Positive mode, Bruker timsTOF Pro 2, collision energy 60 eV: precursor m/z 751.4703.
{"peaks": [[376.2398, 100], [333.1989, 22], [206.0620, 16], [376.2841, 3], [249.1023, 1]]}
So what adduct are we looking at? [2M+H]+. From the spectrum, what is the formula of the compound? C21H30FN3O2. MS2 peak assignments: 376.2398 C21H31FN3O2+. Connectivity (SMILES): CC(C)(C)CCN1CCN(C(=O)c2cc(N3CCCC3=O)ccc2F)CC1.
